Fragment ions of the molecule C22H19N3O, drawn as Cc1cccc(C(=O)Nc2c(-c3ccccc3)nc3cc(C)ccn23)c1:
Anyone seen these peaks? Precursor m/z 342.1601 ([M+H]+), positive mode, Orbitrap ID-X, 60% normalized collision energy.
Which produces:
```
- 91.0539/18 (C7H7+)
- 93.0570/8 (C6H7N+)
- 109.0644/23
- 119.0488/100 (C8H7O+)
- 119.0595/13
- 197.1075/3
- 223.1107/13
```
